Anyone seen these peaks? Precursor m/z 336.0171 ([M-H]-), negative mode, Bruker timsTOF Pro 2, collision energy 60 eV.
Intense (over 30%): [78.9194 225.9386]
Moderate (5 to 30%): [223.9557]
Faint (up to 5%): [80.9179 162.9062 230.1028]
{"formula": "C11H14BrF2N3O2", "diagnostic_ions": "78.9194 = bromide", "rdbe": "5", "smiles": "c1(C)c(NC(=O)N(C)CC(F)F)cnc(OC)c1Br"}
